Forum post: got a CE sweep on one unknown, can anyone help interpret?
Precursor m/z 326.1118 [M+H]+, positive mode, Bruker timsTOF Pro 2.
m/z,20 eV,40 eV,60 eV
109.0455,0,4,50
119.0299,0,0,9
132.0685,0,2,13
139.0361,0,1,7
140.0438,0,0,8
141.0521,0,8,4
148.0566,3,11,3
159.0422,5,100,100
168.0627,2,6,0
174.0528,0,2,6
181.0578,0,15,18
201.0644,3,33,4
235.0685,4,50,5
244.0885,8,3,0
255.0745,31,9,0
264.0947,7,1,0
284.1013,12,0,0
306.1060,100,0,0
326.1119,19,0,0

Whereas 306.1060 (C15H14F2N3O2+) is the most intense fragment under gentle conditions, 159.0422 (C8H6F3+) prevails under harsh ones.
{"formula": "C15H14F3N3O2", "smiles": "CC(=O)N1CC(c2nc(Cc3cccc(C(F)(F)F)c3)no2)C1"}
